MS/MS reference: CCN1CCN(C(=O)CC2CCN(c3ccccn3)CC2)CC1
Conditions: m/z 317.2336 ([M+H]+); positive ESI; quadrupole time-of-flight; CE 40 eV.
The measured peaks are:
strong (>30%): 115.124 [C6H15N2+] 159.092 [C10H11N2+]
medium (5-30%): 83.049 [C5H7O+] 107.060 [C6H7N2+] 113.108 [C6H13N2+] 203.118 [C12H15N2O+] 223.181 [C13H23N2O+]
CCS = 177.5
